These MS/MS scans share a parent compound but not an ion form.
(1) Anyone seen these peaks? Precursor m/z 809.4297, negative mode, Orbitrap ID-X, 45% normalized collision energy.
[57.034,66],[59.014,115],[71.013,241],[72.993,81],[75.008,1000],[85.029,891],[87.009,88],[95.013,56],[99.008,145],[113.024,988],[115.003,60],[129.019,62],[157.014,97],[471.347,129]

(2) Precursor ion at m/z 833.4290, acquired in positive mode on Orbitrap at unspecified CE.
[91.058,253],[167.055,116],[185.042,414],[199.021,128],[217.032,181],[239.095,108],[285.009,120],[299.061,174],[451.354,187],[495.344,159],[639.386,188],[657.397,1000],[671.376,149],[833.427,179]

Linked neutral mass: 810.4370 from 809.4297 as [M-H]-, 810.4398 from 833.4290 as [M+Na]+
1. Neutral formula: C42H66O15
2. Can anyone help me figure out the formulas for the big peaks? from the [M-H]- precursor, 113.024 C5H5O3-, 99.008 C4H3O3-, 85.029 C4H5O2-, 75.008 C2H3O3-, 71.013 C3H3O2-
3. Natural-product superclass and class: Terpenoids / Triterpenoids / Oleanane triterpenoids
4. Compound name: Ilexoside xlviii
5. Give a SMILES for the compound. O(C(=O)C12CCC(C)(C)CC1C1=CCC3C4(C)CCC(OC5OC(C(=O)O)C(O)C(O)C5O)C(C)(CO)C4CCC3(C)C1(C)CC2)C1OC(CO)C(O)C(O)C1O
